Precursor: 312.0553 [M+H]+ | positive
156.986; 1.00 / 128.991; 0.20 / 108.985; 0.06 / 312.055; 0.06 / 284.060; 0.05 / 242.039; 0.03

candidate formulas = C14H15ClNO3P (+0.7 ppm), C13H11ClFN3O3 (+2.3 ppm), C9H13NO11 (-2.7 ppm), C9H9F4N5OS (+5.2 ppm); 70 CHNOPSFCl formulas within 10 ppm
formula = C13H11ClFN3O3
fragments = 284.060 C12H12ClFN3O2+, 242.039 C11H10ClFNO2+, 156.986 C7H3ClFO+, 128.991 C6H3ClF+
rdbe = 9
groups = amide; benzene ring; morpholine; aryl fluoride; aryl chloride
name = 4-(2-chloro-6-fluorobenzoyl)-2-(1,2,4-oxadiazol-3-yl)morpholine
smiles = O=C(c1c(F)cccc1Cl)N1CCOC(c2ncon2)C1
instrument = Bruker timsTOF Pro 2
collision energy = stepped 20/40/60 eV
ccs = 158.4
